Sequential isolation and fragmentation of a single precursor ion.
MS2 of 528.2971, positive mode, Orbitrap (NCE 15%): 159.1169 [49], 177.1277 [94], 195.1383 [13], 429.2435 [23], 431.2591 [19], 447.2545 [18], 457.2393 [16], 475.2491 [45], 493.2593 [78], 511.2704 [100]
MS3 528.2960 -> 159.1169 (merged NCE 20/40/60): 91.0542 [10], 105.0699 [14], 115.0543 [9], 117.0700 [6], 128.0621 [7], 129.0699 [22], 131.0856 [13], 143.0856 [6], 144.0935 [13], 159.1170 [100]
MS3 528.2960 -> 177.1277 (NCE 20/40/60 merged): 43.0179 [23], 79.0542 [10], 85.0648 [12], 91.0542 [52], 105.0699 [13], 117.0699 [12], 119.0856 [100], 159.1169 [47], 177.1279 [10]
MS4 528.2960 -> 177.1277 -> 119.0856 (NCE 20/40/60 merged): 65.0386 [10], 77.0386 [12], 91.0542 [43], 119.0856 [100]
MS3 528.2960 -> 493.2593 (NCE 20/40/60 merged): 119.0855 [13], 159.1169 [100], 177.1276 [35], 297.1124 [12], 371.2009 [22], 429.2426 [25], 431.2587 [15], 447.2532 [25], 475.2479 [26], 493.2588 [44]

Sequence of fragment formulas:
C30H42NO7+ -(C18H27NO7)-> C12H15+
C30H42NO7+ -(C18H25NO6)-> C12H17O+ -(C3H6O)-> C9H11+
C30H42NO7+ -(H5NO)-> C30H37O6+
Q: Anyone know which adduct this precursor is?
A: [M+NH4]+
Q: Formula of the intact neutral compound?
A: C30H38O7
Q: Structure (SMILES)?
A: C12CC(C)C(CCC(C)=O)=CCC1C1(CC3CC4C(=C)C(=O)OC4CC(C)C3(O)C=C1C(C)=O)C(=O)O2
Q: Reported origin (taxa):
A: Xanthium strumarium, Xanthium pungens
